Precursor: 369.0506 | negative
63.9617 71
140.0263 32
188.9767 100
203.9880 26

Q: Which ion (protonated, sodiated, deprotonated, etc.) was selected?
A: [M-H]-
Q: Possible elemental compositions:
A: C16H19ClN2O2S2 (+0.6 ppm), C10H20F2O8S2 (+3.0 ppm), C10H11F4N6O3P (+3.3 ppm); 94 CHNOPSFCl formulas within 5 ppm
Q: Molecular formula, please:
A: C16H19ClN2O2S2
Q: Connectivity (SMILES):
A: s1ccc(CN2CCC(NS(=O)(=O)c3cc(Cl)ccc3C)C2)c1
Q: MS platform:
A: Orbitrap ID-X
Q: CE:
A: NCE 45%
